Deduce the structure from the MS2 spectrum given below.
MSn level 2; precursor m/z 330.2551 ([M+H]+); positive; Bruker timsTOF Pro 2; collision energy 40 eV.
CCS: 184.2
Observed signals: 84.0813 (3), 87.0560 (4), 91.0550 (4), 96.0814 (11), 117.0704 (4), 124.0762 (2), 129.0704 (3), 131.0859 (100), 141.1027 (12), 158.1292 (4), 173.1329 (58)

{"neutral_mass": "329.2467", "precursor_ion": "C20H32N3O+", "fragments": "173.1329 C13H17+, 141.1027 C7H13N2O+, 131.0859 C10H11+, 117.0704 C9H9+, 96.0814 C6H10N+", "diagnostic_ions": "91.0550 = benzyl/tropylium; 84.0813 = tetrahydropyridinium (piperidine type)", "formula": "C20H31N3O", "rdbe": "7", "groups": "amide, secondary amine, tertiary amine, benzene ring, piperidine", "smiles": "CC(C)c1ccc2c(c1)C(NC1CCN(CC(N)=O)CC1)CCC2"}
